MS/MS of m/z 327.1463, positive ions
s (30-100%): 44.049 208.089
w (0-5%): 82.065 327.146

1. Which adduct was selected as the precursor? [M+H]+
2. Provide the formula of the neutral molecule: C16H23ClN2O3
3. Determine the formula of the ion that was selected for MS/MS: C16H24ClN2O3+
4. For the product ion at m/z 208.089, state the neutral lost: C4H9NO3
5. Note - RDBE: 6
6. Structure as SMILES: COC(=O)NCCOC(c1cccc(Cl)c1)C1CCCNC1
7. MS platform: Orbitrap ID-X
8. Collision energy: NCE 30
